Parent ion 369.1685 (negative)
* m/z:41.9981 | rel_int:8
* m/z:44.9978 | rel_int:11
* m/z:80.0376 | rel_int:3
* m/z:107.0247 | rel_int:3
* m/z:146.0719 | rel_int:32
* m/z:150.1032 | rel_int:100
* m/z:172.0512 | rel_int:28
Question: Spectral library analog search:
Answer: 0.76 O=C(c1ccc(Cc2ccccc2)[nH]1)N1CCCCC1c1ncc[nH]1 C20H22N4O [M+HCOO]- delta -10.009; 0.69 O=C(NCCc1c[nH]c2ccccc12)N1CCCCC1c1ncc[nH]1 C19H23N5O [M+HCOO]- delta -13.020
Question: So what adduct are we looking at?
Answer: [M+HCOO]-
Question: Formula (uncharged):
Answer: C17H20N6O
Question: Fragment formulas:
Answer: 172.0512 C9H6N3O-, 150.1032 C8H12N3-, 146.0719 C8H8N3-, 41.9981 CNO-
Question: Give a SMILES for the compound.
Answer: Cc1cc(NC(=O)N2CCCC(c3cn[nH]c3)C2)cn2ccnc12
Question: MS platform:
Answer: Orbitrap ID-X
Question: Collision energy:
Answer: 60% (normalized)
